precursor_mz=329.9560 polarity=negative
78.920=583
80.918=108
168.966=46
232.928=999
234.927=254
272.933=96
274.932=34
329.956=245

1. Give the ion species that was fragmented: [M-H]-
2. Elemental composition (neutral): C10H10BrN3O3S
3. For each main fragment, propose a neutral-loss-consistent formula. 232.928 C7H6BrO2S-, 168.966 C7H6Br-, 78.920 Br-
4. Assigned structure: Cc1nc(NS(=O)(=O)c2cc(Br)ccc2C)no1
5. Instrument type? Bruker timsTOF Pro 2
6. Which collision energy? stepped 20/40/60 eV
7. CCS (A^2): 160.8
